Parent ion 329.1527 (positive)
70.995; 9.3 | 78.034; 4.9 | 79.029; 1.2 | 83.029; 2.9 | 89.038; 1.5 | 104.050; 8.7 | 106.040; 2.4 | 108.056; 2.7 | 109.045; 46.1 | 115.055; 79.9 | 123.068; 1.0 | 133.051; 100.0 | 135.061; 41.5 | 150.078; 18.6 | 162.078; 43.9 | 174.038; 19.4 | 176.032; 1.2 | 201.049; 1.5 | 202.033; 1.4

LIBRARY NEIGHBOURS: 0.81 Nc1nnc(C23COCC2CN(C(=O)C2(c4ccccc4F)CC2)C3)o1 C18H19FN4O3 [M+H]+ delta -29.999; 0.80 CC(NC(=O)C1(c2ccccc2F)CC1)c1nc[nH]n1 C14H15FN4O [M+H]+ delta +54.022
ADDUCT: [M+H]+
FORMULA: C16H17FN6O
DIAGNOSTIC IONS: 109.045 = fluorobenzyl
GROUPS: amide; benzene ring; pyrazole; pyrimidine; aryl fluoride
SMILES: c1cc(CC(CNc2ncnc3c2cnn3C)C(N)=O)ccc1F
INSTRUMENT: Bruker timsTOF Pro 2
COLLISION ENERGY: 60 eV
CCS: 175.1
